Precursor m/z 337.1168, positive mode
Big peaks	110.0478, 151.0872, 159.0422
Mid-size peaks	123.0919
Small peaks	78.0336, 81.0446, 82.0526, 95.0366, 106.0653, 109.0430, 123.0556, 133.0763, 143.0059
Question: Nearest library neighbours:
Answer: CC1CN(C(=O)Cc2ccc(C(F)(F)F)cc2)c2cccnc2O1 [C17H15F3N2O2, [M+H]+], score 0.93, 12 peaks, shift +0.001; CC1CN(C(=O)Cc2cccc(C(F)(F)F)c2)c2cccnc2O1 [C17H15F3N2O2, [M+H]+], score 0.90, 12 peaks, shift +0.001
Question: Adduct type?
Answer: [M+H]+
Question: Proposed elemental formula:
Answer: C17H15F3N2O2
Question: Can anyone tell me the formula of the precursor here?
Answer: C17H16F3N2O2+
Question: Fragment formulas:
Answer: 159.0422 C8H6F3+, 123.0919 C7H11N2+, 110.0478 C5H6N2O+, 109.0430 C7H6F+
Question: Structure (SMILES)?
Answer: CC1CN(C(=O)Cc2ccccc2C(F)(F)F)c2cccnc2O1
Question: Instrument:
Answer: Bruker timsTOF Pro 2
Question: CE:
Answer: 40 eV
Question: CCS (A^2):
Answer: 170.1
